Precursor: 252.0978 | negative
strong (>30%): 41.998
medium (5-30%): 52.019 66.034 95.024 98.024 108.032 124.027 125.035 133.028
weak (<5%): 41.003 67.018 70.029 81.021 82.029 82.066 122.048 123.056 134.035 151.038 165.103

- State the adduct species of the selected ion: [M-H]-
- Monoisotopic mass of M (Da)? 253.1063
- Possible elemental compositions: C6H16ClN7O2 (-1.3 ppm), C11H18ClF2NO (+2.3 ppm), C9H17F2N3OS (-3.8 ppm), C11H15N3O4 (-4.7 ppm), C9H14F3N3O2 (+5.0 ppm); 7 CHNOPSFCl formulas within 5 ppm
- Which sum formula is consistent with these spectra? C11H15N3O4
- Fingerprint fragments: 41.998 = cyanate
- Structure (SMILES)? CC(C)CC(NC(=O)c1ccc(=O)[nH]n1)C(=O)O
- MS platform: Orbitrap ID-X
- Collision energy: NCE 60%
